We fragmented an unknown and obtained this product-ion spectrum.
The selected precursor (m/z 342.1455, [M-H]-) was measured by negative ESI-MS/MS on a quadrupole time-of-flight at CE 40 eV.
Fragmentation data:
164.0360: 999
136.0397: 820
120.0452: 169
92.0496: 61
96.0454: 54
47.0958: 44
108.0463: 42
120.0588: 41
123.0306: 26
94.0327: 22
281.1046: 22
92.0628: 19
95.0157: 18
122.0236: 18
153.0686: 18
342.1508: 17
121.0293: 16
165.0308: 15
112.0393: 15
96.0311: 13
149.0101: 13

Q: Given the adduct [M-H]-, what is the neutral mass? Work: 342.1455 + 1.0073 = 343.1528 Da.
Note: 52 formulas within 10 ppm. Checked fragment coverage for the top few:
C13H22ClN7O2 +1.2 ppm, 97%
C18H21N3O4 -1.3 ppm, 97%
C11H21N9O2S -3.3 ppm, 98%
C14H17N9O2 +6.6 ppm, 97%
Both C18H21N3O4 and C11H21N9O2S account for the product ions equally. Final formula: C18H21N3O4 (-1.3 ppm, RDBE 10).
Peak-by-peak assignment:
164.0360 C8H6NO3-, loss of C10H14N2O
136.0397 C7H6NO2-, loss of C11H14N2O2
120.0452 C7H6NO-, loss of C11H14N2O3
96.0454 C5H6NO-, loss of C13H14N2O3
92.0496 C6H6N-, loss of C12H14N2O4
Taken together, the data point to 2-(4-hydroxy-6-methyl-2-oxo-1,2-dihydropyridin-1-yl)-N-methyl-N-[(2R,3S)-2-(pyridin-3-yl)oxolan-3-yl]acetamide (C18H21N3O4; Cc1cc(O)cc(=O)n1CC(=O)N(C)C1CCOC1c1cccnc1).
